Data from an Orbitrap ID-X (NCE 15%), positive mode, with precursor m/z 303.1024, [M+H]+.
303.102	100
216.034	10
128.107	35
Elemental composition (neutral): C14H20Cl2N2O
Connectivity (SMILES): Clc1cccc(Cl)c1CNCCCN1CCOCC1
